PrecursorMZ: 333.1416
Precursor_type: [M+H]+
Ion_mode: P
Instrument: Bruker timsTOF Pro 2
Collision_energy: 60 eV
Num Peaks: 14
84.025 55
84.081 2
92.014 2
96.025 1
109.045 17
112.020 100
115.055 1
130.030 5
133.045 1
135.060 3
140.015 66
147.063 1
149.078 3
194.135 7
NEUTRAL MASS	332.1336
PRECURSOR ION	C18H19F2N2O2+
FRAGMENTS	140.015 C6H3FNO2+; 135.060 C9H8F+; 112.020 C5H3FNO+
FORMULA	C18H18F2N2O2
RDBE	10
GROUPS	amide; phenol; benzene ring; pyridine; piperidine; aryl fluoride
SMILES	O=C(c1cc(F)cnc1O)N1CCC(Cc2cccc(F)c2)CC1
NAME	5-fluoro-3-{4-[(3-fluorophenyl)methyl]piperidine-1-carbonyl}pyridin-2-ol
